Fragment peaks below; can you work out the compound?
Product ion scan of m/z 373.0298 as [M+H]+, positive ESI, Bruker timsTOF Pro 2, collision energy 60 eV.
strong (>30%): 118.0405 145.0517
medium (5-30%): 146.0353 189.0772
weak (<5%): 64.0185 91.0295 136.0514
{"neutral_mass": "372.0222", "precursor_ion": "C16H14BrN4O2+", "fragments": "189.0772 C9H9N4O+, 146.0353 C7H4N3O+, 145.0517 C7H5N4+, 118.0405 C6H4N3+", "formula": "C16H13BrN4O2", "rdbe": "12", "groups": "amide, benzene ring, pyridine, imidazole, aryl bromide", "smiles": "O=C(c1ccc2nc[nH]c2n1)N1CCOc2ccc(Br)cc2C1"}
